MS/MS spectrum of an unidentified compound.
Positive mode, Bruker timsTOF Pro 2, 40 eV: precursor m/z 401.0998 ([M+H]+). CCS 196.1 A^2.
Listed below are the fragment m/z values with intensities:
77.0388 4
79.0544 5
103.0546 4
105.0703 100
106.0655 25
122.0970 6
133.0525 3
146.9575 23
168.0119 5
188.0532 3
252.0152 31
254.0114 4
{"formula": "C20H20N2O3S2", "smiles": "O=C(Cc1ccc(NS(=O)(=O)c2cccs2)cc1)NCCc1ccccc1"}
